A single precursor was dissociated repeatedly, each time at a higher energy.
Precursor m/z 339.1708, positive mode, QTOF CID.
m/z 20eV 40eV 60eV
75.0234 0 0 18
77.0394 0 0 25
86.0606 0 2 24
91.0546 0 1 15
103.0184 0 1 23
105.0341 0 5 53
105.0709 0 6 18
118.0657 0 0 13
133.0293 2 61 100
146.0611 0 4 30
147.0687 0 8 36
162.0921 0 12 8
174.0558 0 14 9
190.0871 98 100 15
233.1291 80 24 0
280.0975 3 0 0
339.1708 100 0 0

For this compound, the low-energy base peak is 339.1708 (C20H23N2O3+) and the high-energy base peak is 133.0293 (C8H5O2+).
adduct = [M+H]+
fragments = 233.1291 C13H17N2O2+, 190.0871 C11H12NO2+, 174.0558 C10H8NO2+, 162.0921 C10H12NO+, 147.0687 C9H9NO+, 146.0611 C9H8NO+, 133.0293 C8H5O2+, 118.0657 C8H8N+
formula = C20H22N2O3
smiles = c1ccc(C(=O)N2CCOc3ccccc3C2)cc1C(=O)N(C)CC
